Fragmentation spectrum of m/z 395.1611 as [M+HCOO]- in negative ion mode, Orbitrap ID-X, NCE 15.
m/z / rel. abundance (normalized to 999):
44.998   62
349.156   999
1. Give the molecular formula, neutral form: C21H22N2O3
2. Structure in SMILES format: NC(=O)c1ccccc1CCC(=O)N1Cc2ccc(O)cc2C2(CC2)C1
